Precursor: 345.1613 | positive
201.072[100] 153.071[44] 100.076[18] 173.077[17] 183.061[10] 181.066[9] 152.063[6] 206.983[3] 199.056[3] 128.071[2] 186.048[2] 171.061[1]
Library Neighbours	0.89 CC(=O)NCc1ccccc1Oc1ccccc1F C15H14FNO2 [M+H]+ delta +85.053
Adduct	[M+H]+
Candidate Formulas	C10H23F2N6O3P (+0.8 ppm), C19H21FN2O3 (+1.2 ppm), C15H20N8S (+2.5 ppm), C18H26ClFO3 (-4.1 ppm), C15H17FN8O (+9.0 ppm); 60 CHNOPSFCl formulas within 10 ppm
Formula	C19H21FN2O3
Rdbe	10
Groups	amide, benzene ring, aryl fluoride
Smiles	CC(=O)NC(C)(C)C(=O)NCc1ccccc1Oc1ccccc1F
Instrument	Bruker timsTOF Pro 2
Collision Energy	40 eV
Ccs	178.1
